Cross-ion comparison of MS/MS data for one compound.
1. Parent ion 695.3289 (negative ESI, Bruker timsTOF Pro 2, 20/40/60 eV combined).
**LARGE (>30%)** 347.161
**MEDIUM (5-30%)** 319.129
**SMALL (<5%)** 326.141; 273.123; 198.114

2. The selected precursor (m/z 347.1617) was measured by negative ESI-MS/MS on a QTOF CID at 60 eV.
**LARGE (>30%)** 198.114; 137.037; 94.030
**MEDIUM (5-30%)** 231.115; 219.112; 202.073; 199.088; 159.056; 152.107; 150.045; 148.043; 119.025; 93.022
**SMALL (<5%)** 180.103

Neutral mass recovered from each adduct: 348.1681 from 695.3289 as [2M-H]-, 348.1690 from 347.1617 as [M-H]-.
formula: C18H24N2O5
fragments: from the [M-H]- precursor, 198.114 C10H16NO3-, 152.107 C9H14NO-, 150.045 C7H6N2O2-, 137.037 C6H5N2O2-, 94.030 C5H4NO-
smiles: CCOc1cccnc1C(=O)N1CCC(C2CCC(C(=O)O)O2)CC1
